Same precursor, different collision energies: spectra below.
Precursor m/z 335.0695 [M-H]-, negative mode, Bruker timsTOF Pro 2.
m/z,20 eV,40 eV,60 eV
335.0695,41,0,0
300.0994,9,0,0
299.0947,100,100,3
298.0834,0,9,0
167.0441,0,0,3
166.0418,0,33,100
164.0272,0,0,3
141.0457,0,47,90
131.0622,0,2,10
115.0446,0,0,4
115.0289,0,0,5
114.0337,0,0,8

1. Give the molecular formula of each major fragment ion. 299.0947 C18H11N4O-, 141.0457 C9H5N2-
2. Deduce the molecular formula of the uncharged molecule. C18H13ClN4O
3. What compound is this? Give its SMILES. Cc1cccc2c(=O)[nH]c(C(Cl)=Cc3cnn4ccccc34)nc12
